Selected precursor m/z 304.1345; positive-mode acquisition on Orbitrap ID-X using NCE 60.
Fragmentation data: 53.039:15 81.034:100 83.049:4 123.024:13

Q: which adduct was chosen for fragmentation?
[M+H]+
Anyone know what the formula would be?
C17H18FNO3
Putative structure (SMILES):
O=C(c1ccccc1F)N(Cc1ccco1)C1CCOCC1
